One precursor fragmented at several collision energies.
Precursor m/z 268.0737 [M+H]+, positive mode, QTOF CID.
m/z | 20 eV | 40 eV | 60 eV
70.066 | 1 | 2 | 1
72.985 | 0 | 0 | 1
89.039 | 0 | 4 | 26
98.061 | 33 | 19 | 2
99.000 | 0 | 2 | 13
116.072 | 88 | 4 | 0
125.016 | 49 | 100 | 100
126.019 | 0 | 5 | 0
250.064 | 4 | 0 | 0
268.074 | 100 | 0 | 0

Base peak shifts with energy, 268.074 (C13H15ClNO3+) first, then 125.016 (C7H6Cl+) at the top of the ramp.
Formula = C13H14ClNO3
Smiles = O=C(O)C1CCN(C(=O)Cc2ccccc2Cl)C1
Name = 1-[2-(2-chlorophenyl)acetyl]pyrrolidine-3-carboxylic acid
